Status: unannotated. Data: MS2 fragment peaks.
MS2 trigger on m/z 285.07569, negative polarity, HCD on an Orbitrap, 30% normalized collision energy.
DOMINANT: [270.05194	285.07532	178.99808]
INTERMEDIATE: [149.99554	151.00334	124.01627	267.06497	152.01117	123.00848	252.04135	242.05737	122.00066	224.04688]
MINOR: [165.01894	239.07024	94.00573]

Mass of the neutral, [M-H]- basis: 285.07569 + 1.0073 = 286.0830 Da
21 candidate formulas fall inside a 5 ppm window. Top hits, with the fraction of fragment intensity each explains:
C11H15ClN4O3 -1.1 ppm, 100%
C14H16F2O2S -3.3 ppm, 100%
C16H14O5 -4.0 ppm, 100%
C7H16FN4O5P -4.4 ppm, 90%
Equal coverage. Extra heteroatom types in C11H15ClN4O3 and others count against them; C16H14O5 stands (-4.0 ppm, RDBE 10).
Main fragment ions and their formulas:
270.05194 C15H10O5-, loss of a methyl radical (CH3)
267.06497 C16H11O4-, loss of water (H2O)
252.04135 C15H8O4-, loss of CH5O
178.99808 C8H3O5-, loss of C8H10
152.01117 C7H4O4-, loss of C9H9O
151.00334 C7H3O4-, loss of C9H10O
149.99554 C7H2O4-, loss of C9H11O
124.01627 C6H4O3-, loss of C10H9O2
123.00848 C6H3O3-, loss of C10H10O2
Bond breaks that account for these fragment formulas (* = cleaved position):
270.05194 *Oc1cc2c(cc1O)OC(c1ccccc1)C(O)C2=O
NPClassifier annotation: Shikimates and Phenylpropanoids; Flavonoids
Record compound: 7-Hydroxy-6-methoxydihydroflavonol [C16H14O5] c12cc(O)c(OC)cc1C(=O)C(O)C(c1ccccc1)O2
Can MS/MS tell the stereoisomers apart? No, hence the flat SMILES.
